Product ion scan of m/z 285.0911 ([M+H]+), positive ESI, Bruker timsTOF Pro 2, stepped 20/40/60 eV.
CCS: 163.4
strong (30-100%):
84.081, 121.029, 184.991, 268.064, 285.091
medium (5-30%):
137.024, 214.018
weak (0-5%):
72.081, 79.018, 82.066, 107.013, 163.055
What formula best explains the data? C12H16N2O4S
Give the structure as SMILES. CC1C(N)CCN1S(=O)(=O)c1ccc2c(c1)OCO2
